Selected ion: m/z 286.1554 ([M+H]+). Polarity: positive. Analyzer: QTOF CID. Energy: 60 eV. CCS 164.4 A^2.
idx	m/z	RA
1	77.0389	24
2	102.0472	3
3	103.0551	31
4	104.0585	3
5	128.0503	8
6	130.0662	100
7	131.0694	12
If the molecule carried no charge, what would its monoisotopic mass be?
285.1477
Neutral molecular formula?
C16H19N3O2
Q: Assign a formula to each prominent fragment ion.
130.0662 C9H8N+, 128.0503 C9H6N+, 77.0389 C6H5+
Which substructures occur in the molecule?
amide; benzene ring; indole; piperidine
SMILES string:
NC(=O)C1CCCN(C(=O)Cn2ccc3ccccc32)C1
